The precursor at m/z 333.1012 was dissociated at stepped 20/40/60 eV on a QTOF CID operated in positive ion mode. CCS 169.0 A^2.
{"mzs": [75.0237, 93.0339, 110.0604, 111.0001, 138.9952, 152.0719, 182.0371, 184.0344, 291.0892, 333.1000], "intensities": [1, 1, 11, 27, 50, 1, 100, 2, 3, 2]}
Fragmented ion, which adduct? [M+H]+
What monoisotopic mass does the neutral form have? 332.0928
Can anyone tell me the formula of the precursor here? C17H18ClN2O3+
Fragment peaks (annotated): 182.0371 C9H9ClNO+, 138.9952 C7H4ClO+, 111.0001 C6H4Cl+, 110.0604 C6H8NO+
Note: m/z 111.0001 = C6H4Cl+
From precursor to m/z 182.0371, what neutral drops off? C8H9NO2
What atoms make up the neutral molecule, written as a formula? C17H17ClN2O3
Rings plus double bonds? 10
Substructure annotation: amide; benzene ring; aryl chloride
Top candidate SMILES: CC(=O)Nc1cccc(OCCNC(=O)c2cccc(Cl)c2)c1
